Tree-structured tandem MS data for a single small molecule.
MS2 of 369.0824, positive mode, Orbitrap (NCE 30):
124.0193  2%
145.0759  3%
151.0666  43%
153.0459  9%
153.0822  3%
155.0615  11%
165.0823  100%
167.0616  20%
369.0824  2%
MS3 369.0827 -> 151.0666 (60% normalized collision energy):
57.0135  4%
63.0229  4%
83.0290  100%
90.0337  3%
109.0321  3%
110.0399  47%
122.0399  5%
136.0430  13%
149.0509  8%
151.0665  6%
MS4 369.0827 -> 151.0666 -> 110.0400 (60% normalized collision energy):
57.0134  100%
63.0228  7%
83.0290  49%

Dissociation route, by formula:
C15H15F2N4O3S+ -(C7H7FN2O3S)-> C8H8FN2+ -(C2H3N)-> C6H5FN+
- Adduct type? [M+H]+
- Based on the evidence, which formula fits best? C15H14F2N4O3S
- Proposed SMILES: CN1c2ccc(F)cc2N(CCNC(=O)c2ccncc2F)S1(=O)=O
